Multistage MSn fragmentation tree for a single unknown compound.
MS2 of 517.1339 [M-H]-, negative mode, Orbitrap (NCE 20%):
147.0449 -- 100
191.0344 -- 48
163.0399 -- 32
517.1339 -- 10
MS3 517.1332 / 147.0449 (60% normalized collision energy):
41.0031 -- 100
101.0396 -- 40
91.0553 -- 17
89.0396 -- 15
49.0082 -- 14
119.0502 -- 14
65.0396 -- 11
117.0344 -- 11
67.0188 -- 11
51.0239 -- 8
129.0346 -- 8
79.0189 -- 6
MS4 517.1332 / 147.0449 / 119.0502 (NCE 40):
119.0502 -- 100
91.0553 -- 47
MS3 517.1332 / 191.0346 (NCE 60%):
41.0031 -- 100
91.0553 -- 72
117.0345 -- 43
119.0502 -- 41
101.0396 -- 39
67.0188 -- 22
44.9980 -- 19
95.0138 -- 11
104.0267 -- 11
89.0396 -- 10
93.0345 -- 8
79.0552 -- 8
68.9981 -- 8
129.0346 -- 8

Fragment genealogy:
C25H25O12-, minus C16H18O10 gives C9H7O2-, minus CO gives C8H7O-
C25H25O12-, minus C15H18O8 gives C10H7O4-
Formula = C25H26O12
Class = Phenylpropanoids and polyketides > Cinnamic acids and derivatives
Np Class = Terpenoids > Monoterpenoids
Name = 10-O-Coumaroyl-10-O-deacetylasperuloside
Smiles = O=C(C=Cc1ccc(O)cc1)OCC1=CC2OC(=O)C3=COC(OC4OC(CO)C(O)C(O)C4O)C1C32
